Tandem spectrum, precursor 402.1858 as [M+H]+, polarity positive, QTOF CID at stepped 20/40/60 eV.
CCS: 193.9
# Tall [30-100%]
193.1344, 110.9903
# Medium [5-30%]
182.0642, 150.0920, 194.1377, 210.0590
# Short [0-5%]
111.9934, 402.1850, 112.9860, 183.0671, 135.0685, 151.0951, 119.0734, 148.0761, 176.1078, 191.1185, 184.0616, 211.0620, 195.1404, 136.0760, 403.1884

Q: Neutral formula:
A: C21H27N3O3S
Q: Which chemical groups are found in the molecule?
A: amide; methoxy; aniline nitrogen; benzene ring; piperazine; thiophene
Q: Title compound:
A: N-{1-[4-(3-methoxyphenyl)piperazin-1-yl]-3-methyl-1-oxobutan-2-yl}thiophene-2-carboxamide
Q: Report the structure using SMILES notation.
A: COc1cccc(N2CCN(C(=O)C(NC(=O)c3cccs3)C(C)C)CC2)c1
